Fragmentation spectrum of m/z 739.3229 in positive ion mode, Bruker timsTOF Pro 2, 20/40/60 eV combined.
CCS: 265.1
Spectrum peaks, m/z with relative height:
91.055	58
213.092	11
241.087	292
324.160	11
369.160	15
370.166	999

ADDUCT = [2M+H]+
NEUTRAL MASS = 369.1576
FORMULA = C21H23NO5
SMILES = COc1cc(C(=O)N2CCC(C)(C(=O)O)C2)ccc1OCc1ccccc1
